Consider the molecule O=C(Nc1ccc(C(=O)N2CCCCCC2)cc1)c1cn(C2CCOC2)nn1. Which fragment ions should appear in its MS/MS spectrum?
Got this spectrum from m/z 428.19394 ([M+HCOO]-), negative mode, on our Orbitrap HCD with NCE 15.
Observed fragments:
+++ (over 30%) at m/z 44.99766 217.13370 354.18140 382.18747.
++ (5 to 30%) at m/z 61.98773.
+ (up to 5%) at m/z 241.13399.
